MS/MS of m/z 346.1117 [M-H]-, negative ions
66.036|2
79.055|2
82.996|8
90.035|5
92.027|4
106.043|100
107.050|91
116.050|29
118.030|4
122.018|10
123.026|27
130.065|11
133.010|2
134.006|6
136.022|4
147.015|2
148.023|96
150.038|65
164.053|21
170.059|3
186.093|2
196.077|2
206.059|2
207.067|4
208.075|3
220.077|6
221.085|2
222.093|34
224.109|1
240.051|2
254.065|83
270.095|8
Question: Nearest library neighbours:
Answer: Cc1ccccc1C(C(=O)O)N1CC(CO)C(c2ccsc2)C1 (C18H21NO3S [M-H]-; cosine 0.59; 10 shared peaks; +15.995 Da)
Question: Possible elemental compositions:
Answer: C18H21NO4S (-0.4 ppm), C11H27ClN3O3PS (-2.7 ppm), C11H24ClFN3O4P (+3.7 ppm), C20H23Cl2N (-5.1 ppm); 72 CHNOPSFCl formulas within 10 ppm
Question: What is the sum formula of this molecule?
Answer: C18H21NO4S
Question: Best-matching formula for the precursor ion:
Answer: C18H20NO4S-
Question: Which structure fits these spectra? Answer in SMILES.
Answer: COc1cccc(C(C(=O)O)N2CC(CO)C(c3ccsc3)C2)c1
Question: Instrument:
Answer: Bruker timsTOF Pro 2
Question: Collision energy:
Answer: 60 eV
Question: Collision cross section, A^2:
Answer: 266.2
